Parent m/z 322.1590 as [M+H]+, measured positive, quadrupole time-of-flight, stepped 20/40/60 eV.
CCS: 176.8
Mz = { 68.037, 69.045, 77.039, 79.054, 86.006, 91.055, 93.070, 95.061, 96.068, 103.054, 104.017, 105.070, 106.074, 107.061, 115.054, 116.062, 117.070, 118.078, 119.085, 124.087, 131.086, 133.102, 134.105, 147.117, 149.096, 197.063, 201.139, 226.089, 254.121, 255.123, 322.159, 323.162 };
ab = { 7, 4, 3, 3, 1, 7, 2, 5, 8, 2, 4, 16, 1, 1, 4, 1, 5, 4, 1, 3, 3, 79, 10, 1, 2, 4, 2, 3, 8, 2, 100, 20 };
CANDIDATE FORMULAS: C24H19N (-0.1 ppm), C9H23N9S2 (-0.2 ppm), C16H23N3O2S (+1.9 ppm), C14H28NO3PS (-3.2 ppm), C16H20FN3O3 (+8.9 ppm); 32 CHNOPSFCl formulas within 10 ppm
FORMULA: C16H23N3O2S
PRECURSOR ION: C16H24N3O2S+
FRAGMENTS: 254.121 C13H20NO2S+, 133.102 C10H13+, 96.068 C5H8N2+
RDBE: 7
GROUPS: sulfonamide, benzene ring, imidazole
SMILES: Cc1cc(C)c(C)c(S(=O)(=O)NCCCn2ccnc2)c1C
